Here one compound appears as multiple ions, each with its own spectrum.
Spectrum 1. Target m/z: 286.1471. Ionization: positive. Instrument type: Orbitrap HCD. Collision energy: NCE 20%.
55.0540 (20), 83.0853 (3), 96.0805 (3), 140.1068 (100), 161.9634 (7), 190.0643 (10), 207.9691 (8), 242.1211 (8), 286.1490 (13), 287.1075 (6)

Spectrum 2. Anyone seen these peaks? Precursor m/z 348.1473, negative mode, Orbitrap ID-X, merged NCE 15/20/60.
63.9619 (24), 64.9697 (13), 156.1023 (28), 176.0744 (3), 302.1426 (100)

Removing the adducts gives 303.1504 from 286.1471 as [M+H-H2O]+, 303.1491 from 348.1473 as [M+HCOO]-.
Q: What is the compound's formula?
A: C14H25NO4S
Q: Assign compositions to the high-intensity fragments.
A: from the [M+H-H2O]+ precursor, 242.1211 C12H20NO2S+; 140.1068 C8H14NO+; 96.0805 C6H10N+; 83.0853 C6H11+; 55.0540 C4H7+
Q: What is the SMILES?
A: O=C(O)CCC1CCCN(S(=O)(=O)CCC2CCC2)C1
